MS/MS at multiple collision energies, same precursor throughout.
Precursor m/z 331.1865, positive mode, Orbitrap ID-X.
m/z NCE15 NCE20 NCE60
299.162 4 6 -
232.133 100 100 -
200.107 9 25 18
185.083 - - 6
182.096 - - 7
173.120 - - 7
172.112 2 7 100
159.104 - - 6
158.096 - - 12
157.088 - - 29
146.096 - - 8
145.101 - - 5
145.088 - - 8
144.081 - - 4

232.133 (C14H18NO2+) rules the low-energy spectrum, and 172.112 (C12H14N+) rules the high-energy one.
Precursor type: [M+H]+
Note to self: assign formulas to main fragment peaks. 232.133 C14H18NO2+, 200.107 C13H14NO+, 172.112 C12H14N+, 158.096 C11H12N+, 157.088 C11H11N+
Which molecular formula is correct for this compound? C16H22N6O2
What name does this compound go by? methyl 7,9-dimethyl-5-((2-methyl-2H-tetrazol-5-yl)amino)-2,3,4,5-tetrahydro-1H-benzo[b]azepine-1-carboxylate
Structure, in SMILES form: COC(=O)N1CCCC(Nc2nnn(C)n2)c2cc(C)cc(C)c21
